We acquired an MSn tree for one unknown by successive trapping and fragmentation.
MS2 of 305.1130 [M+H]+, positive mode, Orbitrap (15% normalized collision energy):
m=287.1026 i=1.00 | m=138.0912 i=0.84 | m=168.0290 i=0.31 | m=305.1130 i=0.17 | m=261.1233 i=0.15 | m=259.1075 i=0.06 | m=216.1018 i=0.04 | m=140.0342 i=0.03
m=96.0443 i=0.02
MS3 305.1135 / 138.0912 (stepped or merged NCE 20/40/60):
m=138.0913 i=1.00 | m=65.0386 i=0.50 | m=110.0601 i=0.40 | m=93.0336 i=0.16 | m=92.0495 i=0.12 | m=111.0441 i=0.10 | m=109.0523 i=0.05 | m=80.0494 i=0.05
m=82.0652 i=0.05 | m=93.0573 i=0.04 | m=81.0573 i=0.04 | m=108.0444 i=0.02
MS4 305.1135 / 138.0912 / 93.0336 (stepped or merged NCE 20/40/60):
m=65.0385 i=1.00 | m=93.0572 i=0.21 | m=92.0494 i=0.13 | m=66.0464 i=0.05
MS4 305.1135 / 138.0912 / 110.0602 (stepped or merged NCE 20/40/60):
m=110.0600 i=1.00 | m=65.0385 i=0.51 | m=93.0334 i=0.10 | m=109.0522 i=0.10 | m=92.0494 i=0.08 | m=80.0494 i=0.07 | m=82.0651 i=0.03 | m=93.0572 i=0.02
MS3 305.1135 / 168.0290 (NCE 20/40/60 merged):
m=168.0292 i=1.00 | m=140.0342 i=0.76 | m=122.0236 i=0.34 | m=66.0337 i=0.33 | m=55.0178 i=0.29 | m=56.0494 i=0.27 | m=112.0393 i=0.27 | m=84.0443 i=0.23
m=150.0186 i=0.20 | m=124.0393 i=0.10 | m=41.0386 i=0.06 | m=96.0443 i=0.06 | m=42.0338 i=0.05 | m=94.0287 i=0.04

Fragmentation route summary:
C15H17N2O5+, minus C7H5NO4 gives C8H12NO+, minus C2H7N gives C6H5O+
C15H17N2O5+, minus C7H5NO4 gives C8H12NO+, minus C2H4 gives C6H8NO+
C15H17N2O5+, minus C8H11NO gives C7H6NO4+
FORMULA: C15H16N2O5
SMILES: CCOc1ccc(NC(=O)CCc2ocnc2C(=O)O)cc1
